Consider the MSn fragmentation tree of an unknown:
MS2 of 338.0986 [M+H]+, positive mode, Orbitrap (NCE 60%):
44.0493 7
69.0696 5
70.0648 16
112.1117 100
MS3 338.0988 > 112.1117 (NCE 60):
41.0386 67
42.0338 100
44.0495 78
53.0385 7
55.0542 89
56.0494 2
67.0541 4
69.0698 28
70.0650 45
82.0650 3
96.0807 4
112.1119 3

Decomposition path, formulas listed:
C15H20N3O2S2+ -(C8H6N2O2S2)-> C7H14N+
{"formula": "C15H19N3O2S2", "name": "2-({5-[(4-methyl-1-piperidinyl)methyl]-1,3,4-oxadiazol-2-yl}sulfanyl)-1-(2-thienyl)ethanone", "smiles": "CC1CCN(Cc2nnc(SCC(=O)c3cccs3)o2)CC1"}
